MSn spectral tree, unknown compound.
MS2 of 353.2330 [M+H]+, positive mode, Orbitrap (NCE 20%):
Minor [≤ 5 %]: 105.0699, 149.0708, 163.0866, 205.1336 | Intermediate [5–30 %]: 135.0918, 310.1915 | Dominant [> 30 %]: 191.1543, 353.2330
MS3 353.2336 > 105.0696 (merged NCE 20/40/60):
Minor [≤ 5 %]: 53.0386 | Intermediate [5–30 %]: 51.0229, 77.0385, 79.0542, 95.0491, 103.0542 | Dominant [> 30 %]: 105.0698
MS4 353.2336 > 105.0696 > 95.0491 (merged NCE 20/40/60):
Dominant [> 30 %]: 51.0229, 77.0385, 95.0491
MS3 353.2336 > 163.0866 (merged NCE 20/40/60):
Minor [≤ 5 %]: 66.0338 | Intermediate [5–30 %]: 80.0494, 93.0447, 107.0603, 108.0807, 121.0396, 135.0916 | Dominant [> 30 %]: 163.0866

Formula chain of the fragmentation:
C21H29N4O+ -(C13H20N4O)-> C8H9+
C21H29N4O+ -(C12H18N2)-> C9H11N2O+
- Formula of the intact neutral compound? C21H28N4O
- Give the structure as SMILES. O=C(Cc1cnn2c1CCCC2)N1CCN(CCc2ccccc2)CC1
- What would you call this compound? 1-[4-(2-phenylethyl)piperazin-1-yl]-2-{4H,5H,6H,7H-pyrazolo[1,5-a]pyridin-3-yl}ethan-1-one
